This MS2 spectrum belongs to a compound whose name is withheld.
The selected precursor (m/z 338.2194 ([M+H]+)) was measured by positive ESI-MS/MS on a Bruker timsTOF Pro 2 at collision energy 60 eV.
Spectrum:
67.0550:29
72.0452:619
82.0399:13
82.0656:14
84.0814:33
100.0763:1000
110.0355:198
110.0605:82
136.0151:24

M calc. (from [M+H]+): 338.2194 - 1.0073 = 337.2121 Da
Accurate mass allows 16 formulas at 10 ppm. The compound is C16H27N5O3 (+2.2 ppm, 6 rings plus double bonds).
Top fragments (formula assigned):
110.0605 C6H8NO+, loss of C10H20N4O2
110.0355 C4H4N3O+, loss of C12H24N2O2
100.0763 C5H10NO+, loss of C11H18N4O2
84.0814 C5H10N+, loss of C11H18N4O3; tetrahydropyridinium (piperidine type)
72.0452 C3H6NO+, loss of C13H22N4O2
Interpreted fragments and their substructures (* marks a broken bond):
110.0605 *C(=O)N1CCC(*)CC1
110.0355 *C(=O)c1ncn(*)c1N
100.0763 *C(=O)N(CC)CC
84.0814 *C1CCN(*)CC1
Identified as O=C(OCC)c1ncn(C2CCN(C(=O)N(CC)CC)CC2)c1N (molecular formula C16H27N5O3).
